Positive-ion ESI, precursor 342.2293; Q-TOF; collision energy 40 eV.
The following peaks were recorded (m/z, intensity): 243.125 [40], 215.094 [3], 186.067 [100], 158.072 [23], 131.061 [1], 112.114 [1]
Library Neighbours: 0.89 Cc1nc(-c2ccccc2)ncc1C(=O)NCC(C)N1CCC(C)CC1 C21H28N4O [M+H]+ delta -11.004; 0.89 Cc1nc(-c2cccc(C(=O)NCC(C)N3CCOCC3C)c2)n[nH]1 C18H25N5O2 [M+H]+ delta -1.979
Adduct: [M+H]+
Formula: C19H27N5O
Precursor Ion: C19H28N5O+
Fragments: 243.125 C13H15N4O+; 186.067 C10H8N3O+; 158.072 C9H8N3+
Rdbe: 9
Smiles: CC1CCCN(CCCNC(=O)c2cncc(-c3cnn(C)c3)c2)C1
